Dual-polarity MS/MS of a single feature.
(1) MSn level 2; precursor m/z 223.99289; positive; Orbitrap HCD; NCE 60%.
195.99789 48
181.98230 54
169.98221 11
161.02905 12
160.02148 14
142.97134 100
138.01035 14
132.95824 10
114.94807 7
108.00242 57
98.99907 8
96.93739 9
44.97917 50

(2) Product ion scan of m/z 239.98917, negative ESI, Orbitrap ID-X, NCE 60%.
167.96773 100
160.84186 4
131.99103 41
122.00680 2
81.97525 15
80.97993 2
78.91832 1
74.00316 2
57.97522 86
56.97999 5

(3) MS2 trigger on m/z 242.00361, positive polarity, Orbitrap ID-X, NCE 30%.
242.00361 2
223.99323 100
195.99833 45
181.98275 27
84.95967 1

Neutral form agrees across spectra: 240.9962 from 223.99289 as [M+H-H2O]+; 240.9964 from 239.98917 as [M-H]-; 240.9963 from 242.00361 as [M+H]+.
Question: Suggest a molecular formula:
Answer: C10H8ClNO2S
Question: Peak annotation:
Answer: from the [M+H-H2O]+ precursor, 195.99789 C9H7ClNS+, 181.98230 C8H5ClNS+, 169.98221 C7H5ClNS+, 161.02905 C9H7NS+, 160.02148 C9H6NS+
Question: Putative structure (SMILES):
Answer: O=C(O)CCc1nc2cc(Cl)ccc2s1
Question: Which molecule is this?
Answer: 3-(5-chloro-1,3-benzothiazol-2-yl)propanoic acid
